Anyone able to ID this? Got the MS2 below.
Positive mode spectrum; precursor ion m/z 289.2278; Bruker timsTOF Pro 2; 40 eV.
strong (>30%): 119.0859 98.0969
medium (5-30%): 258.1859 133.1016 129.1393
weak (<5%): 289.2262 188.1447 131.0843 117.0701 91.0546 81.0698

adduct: [M+H]+
neutral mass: 288.2202
precursor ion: C18H29N2O+
fragments: 129.1393 C7H17N2+; 119.0859 C9H11+; 98.0969 C6H12N+
diagnostic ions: 91.0546 = benzyl/tropylium
formula: C18H28N2O
rdbe: 6
groups: amide; secondary amine; benzene ring; piperidine
smiles: CNCC1CCCN(C(=O)CCc2ccc(C)cc2C)C1
name: 3-(2,4-dimethylphenyl)-1-{3-[(methylamino)methyl]piperidin-1-yl}propan-1-one
